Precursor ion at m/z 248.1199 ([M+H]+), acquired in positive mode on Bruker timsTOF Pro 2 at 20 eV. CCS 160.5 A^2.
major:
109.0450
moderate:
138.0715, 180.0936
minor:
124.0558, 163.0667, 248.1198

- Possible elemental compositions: C13H14FN3O (+2.2 ppm), C10H15F2N3O2 (-2.5 ppm), C11H19FNO2P (-4.5 ppm), C13H17N3S (-6.9 ppm), C6H11F2N9 (+8.4 ppm); 12 CHNOPSFCl formulas within 10 ppm
- Molecular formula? C13H14FN3O
- Can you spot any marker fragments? 109.0450 = fluorobenzyl
- Putative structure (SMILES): c1(F)ccc(CNCc2noc(C3CC3)n2)cc1
